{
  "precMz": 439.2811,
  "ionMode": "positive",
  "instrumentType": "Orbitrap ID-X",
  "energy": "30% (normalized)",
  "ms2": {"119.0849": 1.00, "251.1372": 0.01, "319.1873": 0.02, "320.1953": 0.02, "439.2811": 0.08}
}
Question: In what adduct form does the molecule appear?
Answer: [M+H]+
Question: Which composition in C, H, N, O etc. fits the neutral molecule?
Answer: C24H34N6O2
Question: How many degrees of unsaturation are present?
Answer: 11
Question: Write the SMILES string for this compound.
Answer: N1(c2nc3c(c(=O)[nH]c(=O)n3C)n2CCC(C)C)CCN(Cc2cc(C)ccc2C)CC1
